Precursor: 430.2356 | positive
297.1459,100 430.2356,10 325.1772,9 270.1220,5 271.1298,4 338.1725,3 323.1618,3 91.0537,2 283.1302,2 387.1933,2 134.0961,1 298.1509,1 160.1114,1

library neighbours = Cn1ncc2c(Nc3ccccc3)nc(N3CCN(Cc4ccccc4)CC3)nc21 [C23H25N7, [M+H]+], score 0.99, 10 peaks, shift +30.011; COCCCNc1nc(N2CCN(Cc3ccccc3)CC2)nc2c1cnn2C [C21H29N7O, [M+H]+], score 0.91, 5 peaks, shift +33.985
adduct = [M+H]+
candidate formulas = C15H36ClN7O3S (-1.3 ppm), C24H27N7O (+1.4 ppm), C18H37FNO7P (-2.0 ppm), C16H37ClN5O4P (+2.7 ppm), C28H31NO3 (-4.8 ppm); 46 CHNOPSFCl formulas within 5 ppm
formula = C24H27N7O
fragments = 338.1725 C17H20N7O+, 325.1772 C17H21N6O+, 297.1459 C15H17N6O+, 271.1298 C13H15N6O+, 270.1220 C13H14N6O+
neutral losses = C7H8 (toluene) to 338.1725
diagnostic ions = 91.0537 = benzyl/tropylium
smiles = COc1ccc(Nc2nc(N3CCN(Cc4ccccc4)CC3)nc3c2cnn3C)cc1
instrument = Orbitrap ID-X
collision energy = NCE 30%
